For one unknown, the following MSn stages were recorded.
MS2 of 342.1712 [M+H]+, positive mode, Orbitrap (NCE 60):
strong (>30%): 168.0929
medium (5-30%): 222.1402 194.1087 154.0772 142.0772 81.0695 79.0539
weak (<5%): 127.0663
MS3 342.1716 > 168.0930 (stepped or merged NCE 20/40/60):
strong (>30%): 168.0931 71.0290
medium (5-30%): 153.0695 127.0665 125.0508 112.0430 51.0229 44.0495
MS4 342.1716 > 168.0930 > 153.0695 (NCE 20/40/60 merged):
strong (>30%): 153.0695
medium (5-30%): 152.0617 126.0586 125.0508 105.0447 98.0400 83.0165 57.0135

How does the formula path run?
C18H21FN5O+ -(C10H10N2O)-> C8H11FN3+ -(CH3)-> C7H8FN3+
1. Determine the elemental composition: C18H20FN5O
2. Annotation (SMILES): CCc1ncnc(N2CCCC(COc3cc(C#N)ccn3)C2)c1F
